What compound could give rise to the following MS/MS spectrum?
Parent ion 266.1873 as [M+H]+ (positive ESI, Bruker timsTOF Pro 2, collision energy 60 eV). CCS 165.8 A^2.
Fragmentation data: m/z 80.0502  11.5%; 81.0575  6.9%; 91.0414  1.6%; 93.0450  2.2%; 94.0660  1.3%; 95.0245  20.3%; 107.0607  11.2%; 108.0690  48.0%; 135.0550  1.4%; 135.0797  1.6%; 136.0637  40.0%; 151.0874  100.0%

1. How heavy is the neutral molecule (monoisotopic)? 265.1790
2. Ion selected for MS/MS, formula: C14H24N3O2+
3. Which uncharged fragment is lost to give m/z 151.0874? C6H13NO
4. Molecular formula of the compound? C14H23N3O2
5. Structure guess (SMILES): CC1(C)CN(C(=O)c2cc(C(C)(C)C)n[nH]2)CCO1
6. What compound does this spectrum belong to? 4-(3-tert-butyl-1H-pyrazole-5-carbonyl)-2,2-dimethylmorpholine
